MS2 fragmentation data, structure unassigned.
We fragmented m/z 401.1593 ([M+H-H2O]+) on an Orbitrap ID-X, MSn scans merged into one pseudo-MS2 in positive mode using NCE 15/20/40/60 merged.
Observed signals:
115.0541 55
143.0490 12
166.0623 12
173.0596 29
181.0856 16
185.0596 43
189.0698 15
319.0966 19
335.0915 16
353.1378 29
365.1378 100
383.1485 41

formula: C22H26O8
smiles: COc1cc(C2c3cc4c(cc3C(O)C(CO)C2CO)OCO4)cc(OC)c1OC
name: Picropodophyllol
